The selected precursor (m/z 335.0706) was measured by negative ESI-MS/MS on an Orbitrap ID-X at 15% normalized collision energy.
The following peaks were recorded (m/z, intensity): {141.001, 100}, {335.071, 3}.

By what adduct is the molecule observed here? [M-H]-
Formulas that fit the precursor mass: C15H16N2O5S (-0.3 ppm), C12H20ClF3O3S (+1.5 ppm), C15H22ClFOS2 (-1.7 ppm), C11H23F2O3PS2 (-4.6 ppm); 53 CHNOPSFCl formulas within 5 ppm
Provide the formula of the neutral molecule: C15H16N2O5S
What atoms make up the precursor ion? C15H15N2O5S-
2D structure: Cc1cc(C2CCCN2S(=O)(=O)c2ccccc2C(=O)O)on1
